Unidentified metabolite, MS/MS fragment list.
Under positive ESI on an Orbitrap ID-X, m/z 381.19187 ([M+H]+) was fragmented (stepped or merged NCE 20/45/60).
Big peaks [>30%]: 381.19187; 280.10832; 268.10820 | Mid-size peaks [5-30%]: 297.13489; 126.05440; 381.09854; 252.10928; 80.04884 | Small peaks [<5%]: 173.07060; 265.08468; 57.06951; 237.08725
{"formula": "C21H24N4O3", "name": "2-(4-methoxyphenyl)-7-(3-methylbutanoyl)-5,6,7,8-tetrahydropyrazolo[1,5-a]pyrido[4,3-d]pyrimidin-9(1H)-one", "smiles": "c1(-c2ccc(OC)cc2)cc2nc3c(c(=O)n2[nH]1)CN(C(=O)CC(C)C)CC3"}
